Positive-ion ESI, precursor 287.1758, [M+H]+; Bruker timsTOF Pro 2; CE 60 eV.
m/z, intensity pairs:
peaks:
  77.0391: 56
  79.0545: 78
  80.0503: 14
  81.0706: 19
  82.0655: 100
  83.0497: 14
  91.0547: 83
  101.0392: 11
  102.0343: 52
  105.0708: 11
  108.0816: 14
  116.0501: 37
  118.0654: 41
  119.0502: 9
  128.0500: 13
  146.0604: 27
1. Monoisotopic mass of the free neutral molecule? 286.1681
2. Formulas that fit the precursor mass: C17H22N2O2 (+1.4 ppm), C15H27O3P (-4.4 ppm), C7H23FN8OS (-5.0 ppm), C11H24F2N2O4 (-6.6 ppm), C10H19FN8O (+6.8 ppm); 16 CHNOPSFCl formulas within 10 ppm
3. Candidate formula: C17H22N2O2
4. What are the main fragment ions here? 146.0604 C9H8NO+; 118.0654 C8H8N+; 116.0501 C8H6N+; 102.0343 C7H4N+; 91.0547 C7H7+; 82.0655 C5H8N+; 79.0545 C6H7+; 77.0391 C6H5+
5. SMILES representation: N#Cc1cccc(OCCN2CCC3CCC(O)C2C3)c1
6. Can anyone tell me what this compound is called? 3-(2-{8-hydroxy-2-azabicyclo[3.3.1]nonan-2-yl}ethoxy)benzonitrile
